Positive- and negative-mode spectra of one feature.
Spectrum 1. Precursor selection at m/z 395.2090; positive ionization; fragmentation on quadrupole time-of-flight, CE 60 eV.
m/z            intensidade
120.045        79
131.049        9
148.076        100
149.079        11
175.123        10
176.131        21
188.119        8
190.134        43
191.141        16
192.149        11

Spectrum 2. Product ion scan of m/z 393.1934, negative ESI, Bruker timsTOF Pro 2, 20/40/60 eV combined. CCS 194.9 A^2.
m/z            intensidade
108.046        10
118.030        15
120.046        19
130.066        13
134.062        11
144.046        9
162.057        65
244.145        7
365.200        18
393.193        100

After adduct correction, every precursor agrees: 394.2017 from 395.2090 as [M+H]+, 394.2007 from 393.1934 as [M-H]-.
What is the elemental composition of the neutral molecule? C22H26N4O3
What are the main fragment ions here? from the [M+H]+ precursor, 192.149 C11H18N3+; 190.134 C11H16N3+; 176.131 C11H16N2+; 148.076 C9H10NO+; 120.045 C7H6NO+
Tentative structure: CC1Oc2ccccc2N(CC(=O)NCc2ccnc(N3CCCCC3)c2)C1=O
